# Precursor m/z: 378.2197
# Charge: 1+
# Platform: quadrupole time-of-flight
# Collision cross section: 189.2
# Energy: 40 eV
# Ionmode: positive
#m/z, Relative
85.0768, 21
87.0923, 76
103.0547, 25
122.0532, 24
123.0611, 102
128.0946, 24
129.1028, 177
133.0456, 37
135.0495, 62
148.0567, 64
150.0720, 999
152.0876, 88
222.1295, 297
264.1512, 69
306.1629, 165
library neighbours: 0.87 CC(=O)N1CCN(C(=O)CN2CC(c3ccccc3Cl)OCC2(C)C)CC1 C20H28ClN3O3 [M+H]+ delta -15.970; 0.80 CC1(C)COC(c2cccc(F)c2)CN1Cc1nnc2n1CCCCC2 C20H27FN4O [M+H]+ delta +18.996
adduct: [M+H]+
formula: C20H28FN3O3
smiles: CC(=O)N1CCN(C(=O)CN2CC(c3cccc(F)c3)OCC2(C)C)CC1
